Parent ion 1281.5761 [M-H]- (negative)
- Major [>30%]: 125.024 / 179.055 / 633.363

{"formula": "C59H94O30", "fragments": "633.363 C35H53O10-; 179.055 C6H11O6-; 125.024 C6H5O3-", "class": "Prenol lipids / Terpene glycosides", "smiles": "CC1(C)CCC2(C(=O)OC3OC(COC4OC(COC5OC(CO)C(O)C(O)C5O)C(O)C(O)C4O)C(O)C(OC4OC(CO)C(O)C(O)C4O)C3O)C(O)CC3(C)C(=CCC4C5(C)CCC(OC6OCC(O)C(O)C6O)C(C)(C(=O)O)C5CCC43C)C2C1", "reported_from": "Saponaria officinalis", "instrument": "Orbitrap ID-X", "collision_energy": "NCE 20%"}
